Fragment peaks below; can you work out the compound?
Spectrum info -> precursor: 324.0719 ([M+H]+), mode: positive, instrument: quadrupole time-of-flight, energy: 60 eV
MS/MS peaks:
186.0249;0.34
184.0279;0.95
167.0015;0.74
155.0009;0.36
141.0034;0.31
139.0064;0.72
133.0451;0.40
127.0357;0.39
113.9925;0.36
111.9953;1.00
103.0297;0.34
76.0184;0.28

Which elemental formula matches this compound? C15H12ClF2N3O. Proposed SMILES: NC(=O)c1cnc(N2CCc3c(F)ccc(F)c3C2)c(Cl)c1.
